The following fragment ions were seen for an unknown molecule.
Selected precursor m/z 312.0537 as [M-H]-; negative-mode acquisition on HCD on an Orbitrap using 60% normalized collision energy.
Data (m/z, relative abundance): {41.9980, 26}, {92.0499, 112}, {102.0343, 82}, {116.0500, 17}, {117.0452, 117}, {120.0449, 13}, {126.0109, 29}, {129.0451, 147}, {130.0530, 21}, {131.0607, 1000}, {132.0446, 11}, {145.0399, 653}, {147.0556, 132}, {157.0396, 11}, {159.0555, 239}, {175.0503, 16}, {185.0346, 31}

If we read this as [M-H]-, the neutral should be 312.0537 + 1.0073 = 313.0610 Da.
Of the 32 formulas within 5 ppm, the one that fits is C16H12ClN3O2 (-2.6 ppm, RDBE 12).
Fragment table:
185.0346 C10H5N2O2-, loss of C6H6ClN
159.0555 C9H7N2O-, loss of C7H4ClNO
147.0556 C8H7N2O-, loss of C8H4ClNO
145.0399 C8H5N2O-, loss of C8H6ClNO
131.0607 C8H7N2-, loss of C8H4ClNO2
129.0451 C8H5N2-, loss of C8H6ClNO2
117.0452 C7H5N2-, loss of C9H6ClNO2
102.0343 C7H4N-, loss of C9H7ClN2O2
92.0499 C6H6N-, loss of C10H5ClN2O2
Substructures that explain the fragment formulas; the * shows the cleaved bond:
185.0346 *C(=O)Cn1c(=O)cnc2ccccc21
159.0555 *Cn1c(=O)cnc2ccccc21
147.0556 *n1c(=O)cnc2ccccc21
145.0399 *n1c(=O)cnc2ccccc21
Record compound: N-(4-chlorophenyl)-2-(2-oxo-1(2H)-quinoxalinyl)acetamide [C16H12ClN3O2] c1cccc2ncc(=O)n(CC(=O)Nc3ccc(Cl)cc3)c12
